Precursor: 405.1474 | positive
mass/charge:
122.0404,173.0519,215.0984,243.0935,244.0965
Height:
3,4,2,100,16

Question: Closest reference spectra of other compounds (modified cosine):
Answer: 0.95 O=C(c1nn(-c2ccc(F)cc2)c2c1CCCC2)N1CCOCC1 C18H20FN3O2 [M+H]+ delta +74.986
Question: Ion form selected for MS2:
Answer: [M+H]+
Question: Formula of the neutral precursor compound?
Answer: C21H17FN6O2
Question: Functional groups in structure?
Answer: ester; benzene ring; pyrazole; aryl fluoride
Question: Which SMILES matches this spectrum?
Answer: O=C(Oc1ccc(-n2cnnn2)cc1)c1nn(-c2ccc(F)cc2)c2c1CCCC2
Question: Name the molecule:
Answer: 4-(1H-1,2,3,4-tetrazol-1-yl)phenyl 1-(4-fluorophenyl)-4,5,6,7-tetrahydro-1H-indazole-3-carboxylate
Question: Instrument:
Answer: Bruker timsTOF Pro 2
Question: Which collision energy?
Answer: 40 eV
Question: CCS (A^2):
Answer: 207.5
